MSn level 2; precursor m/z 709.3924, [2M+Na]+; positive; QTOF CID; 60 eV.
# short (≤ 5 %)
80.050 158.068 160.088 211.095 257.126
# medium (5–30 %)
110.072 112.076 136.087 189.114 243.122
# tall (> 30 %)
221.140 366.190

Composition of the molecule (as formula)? C18H25N5O2. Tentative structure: COC1CC(c2nnc3n2CCC3)N(Cc2noc3c2CCCC3)C1.
